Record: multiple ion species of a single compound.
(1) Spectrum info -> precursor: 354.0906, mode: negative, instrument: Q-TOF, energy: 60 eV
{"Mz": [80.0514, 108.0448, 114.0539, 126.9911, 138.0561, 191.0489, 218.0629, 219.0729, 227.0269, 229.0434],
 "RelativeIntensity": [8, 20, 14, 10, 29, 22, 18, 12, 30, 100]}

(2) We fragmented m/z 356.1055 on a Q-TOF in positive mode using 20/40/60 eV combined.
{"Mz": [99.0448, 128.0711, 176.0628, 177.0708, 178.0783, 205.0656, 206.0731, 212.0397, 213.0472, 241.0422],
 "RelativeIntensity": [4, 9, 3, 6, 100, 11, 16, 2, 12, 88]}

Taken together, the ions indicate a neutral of 355.0979 from 354.0906 as [M-H]-, 355.0982 from 356.1055 as [M+H]+.
Which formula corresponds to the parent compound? C20H18ClNO3. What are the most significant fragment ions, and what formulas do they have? from the [M-H]- precursor, 229.0434 C14H10ClO-, 227.0269 C14H8ClO-, 218.0629 C15H8NO-, 108.0448 C6H6NO-, 80.0514 C5H6N-. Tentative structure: O=C(NCc1oc2ccc(Cl)cc2c1-c1ccccc1)C1CCOC1.
